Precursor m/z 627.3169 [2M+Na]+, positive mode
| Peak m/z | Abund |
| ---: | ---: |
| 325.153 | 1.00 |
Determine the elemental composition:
C17H22N2O3
Instrument:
Bruker timsTOF Pro 2
Which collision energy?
20 eV
CCS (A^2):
247.4
